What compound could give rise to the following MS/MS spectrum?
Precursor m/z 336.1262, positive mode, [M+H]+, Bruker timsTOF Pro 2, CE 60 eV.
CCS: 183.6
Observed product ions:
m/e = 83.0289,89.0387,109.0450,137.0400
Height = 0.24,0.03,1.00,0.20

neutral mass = 335.1182
precursor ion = C18H15FN5O+
fragments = 137.0400 C8H6FO+, 109.0450 C7H6F+
diagnostic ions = 109.0450 = fluorobenzyl
formula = C18H14FN5O
rdbe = 14
groups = amide; nitrile; benzene ring; aryl fluoride
smiles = Cc1nc(NC(=O)c2ccc(C)c(F)c2)n(-c2ccc(C#N)cc2)n1
name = N-[1-(4-cyanophenyl)-3-methyl-1H-1,2,4-triazol-5-yl]-3-fluoro-4-methylbenzamide
